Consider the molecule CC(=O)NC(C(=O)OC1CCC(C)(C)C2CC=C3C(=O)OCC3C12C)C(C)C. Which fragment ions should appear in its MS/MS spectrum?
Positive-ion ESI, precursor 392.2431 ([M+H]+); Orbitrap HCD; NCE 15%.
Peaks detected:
• 233.154 : 100 C15H21O2+
• 160.097 : 64 C7H14NO3+
• 142.087 : 17 C7H12NO2+
• 114.092 : 15 C6H12NO+
• 392.244 : 12 C22H34NO5+
• 118.086 : 5 C5H12NO2+
